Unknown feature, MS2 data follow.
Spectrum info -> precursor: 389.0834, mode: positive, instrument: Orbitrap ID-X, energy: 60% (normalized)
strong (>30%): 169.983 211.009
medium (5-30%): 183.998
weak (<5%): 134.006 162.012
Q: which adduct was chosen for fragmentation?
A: [M+H]+
Q: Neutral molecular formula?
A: C18H17ClN4O2S
Q: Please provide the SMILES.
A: CC(=O)Nc1ccc(NC(=O)CN(C)c2nc3c(Cl)cccc3s2)cc1
